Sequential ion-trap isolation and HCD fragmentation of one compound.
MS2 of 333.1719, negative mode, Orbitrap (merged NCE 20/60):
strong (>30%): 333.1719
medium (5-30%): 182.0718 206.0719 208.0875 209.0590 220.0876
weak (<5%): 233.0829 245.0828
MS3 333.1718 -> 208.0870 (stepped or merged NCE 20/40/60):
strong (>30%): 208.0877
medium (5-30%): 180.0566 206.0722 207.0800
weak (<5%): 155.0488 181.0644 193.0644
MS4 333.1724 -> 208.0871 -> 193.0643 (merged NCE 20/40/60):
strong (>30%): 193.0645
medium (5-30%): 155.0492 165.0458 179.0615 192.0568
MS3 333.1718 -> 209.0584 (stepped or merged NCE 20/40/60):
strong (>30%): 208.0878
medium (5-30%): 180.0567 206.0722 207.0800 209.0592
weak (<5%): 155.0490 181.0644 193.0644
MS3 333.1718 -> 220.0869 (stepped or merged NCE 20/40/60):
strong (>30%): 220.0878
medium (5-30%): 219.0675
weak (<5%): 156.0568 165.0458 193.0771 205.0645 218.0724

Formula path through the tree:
C20H21N4O- -(C7H11NO)-> C13H10N3- -(CH3)-> C12H7N3-
C20H21N4O- -(C6H11NO)-> C14H10N3-
Question: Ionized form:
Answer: [M-H]-
Question: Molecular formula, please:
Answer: C20H22N4O
Question: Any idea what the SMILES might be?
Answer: CCc1c(C)c(C#N)c2nc3ccccc3n2c1NCC1CCCO1
